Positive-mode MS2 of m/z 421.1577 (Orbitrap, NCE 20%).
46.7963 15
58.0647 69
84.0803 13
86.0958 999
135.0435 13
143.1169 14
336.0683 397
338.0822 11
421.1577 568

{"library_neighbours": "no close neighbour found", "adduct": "[M+H]+", "candidate_formulas": "C16H34ClO6PS (+0.5 ppm), C24H24N2O3S (-0.8 ppm), C13H29N2O11P (-1.1 ppm), C21H26Cl2N4O (+4.9 ppm); 93 CHNOPSFCl formulas within 5 ppm", "formula": "C24H24N2O3S", "neutral_losses": "C5H11N (piperidine) to 336.0683", "smiles": "CCc1cc2c(=O)c(-c3nc4ccccc4s3)coc2c(CN2CCCCC2)c1O", "name": "SZL P1-41"}
